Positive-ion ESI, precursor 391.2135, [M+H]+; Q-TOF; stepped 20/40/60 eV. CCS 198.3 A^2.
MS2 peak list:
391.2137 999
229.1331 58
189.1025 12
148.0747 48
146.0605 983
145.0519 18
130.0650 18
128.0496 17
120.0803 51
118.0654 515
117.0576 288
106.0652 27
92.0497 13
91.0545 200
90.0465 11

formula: C23H26N4O2
smiles: CC1CN(C(=O)c2cccnc2C2CC2)CCN1C(=O)c1cccnc1C1CC1
